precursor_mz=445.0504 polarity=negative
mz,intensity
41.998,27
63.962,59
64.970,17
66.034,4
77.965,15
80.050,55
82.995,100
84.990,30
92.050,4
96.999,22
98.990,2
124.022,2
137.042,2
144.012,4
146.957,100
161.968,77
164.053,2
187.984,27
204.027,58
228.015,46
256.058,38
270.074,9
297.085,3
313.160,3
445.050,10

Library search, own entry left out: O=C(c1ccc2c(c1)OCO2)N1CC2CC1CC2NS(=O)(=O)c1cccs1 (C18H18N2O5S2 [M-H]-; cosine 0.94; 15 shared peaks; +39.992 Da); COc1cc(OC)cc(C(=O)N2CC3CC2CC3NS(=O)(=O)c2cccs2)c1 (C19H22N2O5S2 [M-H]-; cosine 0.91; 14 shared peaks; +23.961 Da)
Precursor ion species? [M-H]-
Neutral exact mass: 446.0582
Write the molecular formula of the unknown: C18H17F3N2O4S2
Parent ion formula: C18H16F3N2O4S2-
Annotated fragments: 84.990 CF3O-, 80.050 C5H6N-, 63.962 O2S-
Canonical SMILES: O=C(c1ccc(OC(F)(F)F)cc1)N1CC2CC1CC2NS(=O)(=O)c1cccs1
Which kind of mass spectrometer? Orbitrap ID-X
Collision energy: NCE 60%
